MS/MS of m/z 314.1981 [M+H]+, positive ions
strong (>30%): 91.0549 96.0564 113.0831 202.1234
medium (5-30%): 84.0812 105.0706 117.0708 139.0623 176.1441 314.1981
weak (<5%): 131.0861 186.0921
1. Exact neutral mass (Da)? 313.1903
2. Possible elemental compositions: C17H23N5O (+1.8 ppm), C13H28FNO6 (+2.4 ppm), C15H28N3O2P (-3.5 ppm), C11H25F2N5O3 (-5.5 ppm); 17 CHNOPSFCl formulas within 10 ppm
3. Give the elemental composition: C17H23N5O
4. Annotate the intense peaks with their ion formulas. 202.1234 C13H16NO+; 113.0831 C4H9N4+; 91.0549 C7H7+
5. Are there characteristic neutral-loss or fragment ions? 91.0549 = benzyl/tropylium
6. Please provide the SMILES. Cn1cnc(CNC(=O)N2CCCC2(C)Cc2ccccc2)n1
7. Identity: 2-benzyl-2-methyl-N-[(1-methyl-1H-1,2,4-triazol-3-yl)methyl]pyrrolidine-1-carboxamide
8. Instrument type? Bruker timsTOF Pro 2
9. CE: 20/40/60 eV combined
10. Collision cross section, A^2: 170.3
